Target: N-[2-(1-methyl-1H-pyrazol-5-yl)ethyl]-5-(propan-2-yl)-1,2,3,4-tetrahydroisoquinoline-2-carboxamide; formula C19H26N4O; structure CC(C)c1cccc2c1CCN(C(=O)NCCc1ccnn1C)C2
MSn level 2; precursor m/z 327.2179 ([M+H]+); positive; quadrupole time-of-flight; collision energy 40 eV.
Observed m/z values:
202.123 7 C13H16NO+
176.144 13 C12H18N+
160.114 41 C11H14N+
159.117 100 C12H15+
157.102 7 C12H13+
147.117 7 C11H15+
144.094 23 C11H12+
131.086 31 C10H11+
119.086 7 C9H11+
117.071 14 C9H9+
109.077 43 C6H9N2+
105.071 14 C8H9+
